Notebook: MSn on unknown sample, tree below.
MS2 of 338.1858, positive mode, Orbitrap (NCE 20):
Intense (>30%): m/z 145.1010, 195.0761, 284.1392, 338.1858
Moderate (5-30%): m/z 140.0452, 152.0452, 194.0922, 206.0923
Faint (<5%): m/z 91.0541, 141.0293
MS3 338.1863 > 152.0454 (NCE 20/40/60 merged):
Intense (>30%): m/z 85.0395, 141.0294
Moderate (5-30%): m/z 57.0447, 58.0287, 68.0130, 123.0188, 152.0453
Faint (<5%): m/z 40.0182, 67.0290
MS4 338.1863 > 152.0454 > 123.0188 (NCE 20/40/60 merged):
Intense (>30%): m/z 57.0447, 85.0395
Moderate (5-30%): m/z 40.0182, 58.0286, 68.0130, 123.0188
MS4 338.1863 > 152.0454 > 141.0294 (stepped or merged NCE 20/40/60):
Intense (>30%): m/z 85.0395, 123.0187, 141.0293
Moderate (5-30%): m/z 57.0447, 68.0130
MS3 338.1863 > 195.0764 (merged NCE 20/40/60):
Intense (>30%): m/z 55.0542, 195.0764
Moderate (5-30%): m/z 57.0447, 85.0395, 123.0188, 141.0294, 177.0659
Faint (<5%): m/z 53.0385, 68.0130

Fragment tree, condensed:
C20H24N3O2+ -(C14H18)-> C6H6N3O2+ -(CH3N)-> C5H3N2O2+
Adduct	[M+H]+
Formula	C20H23N3O2
Smiles	O=C(c1cnc(OCC2CC2)cn1)N1CCCC1Cc1ccccc1
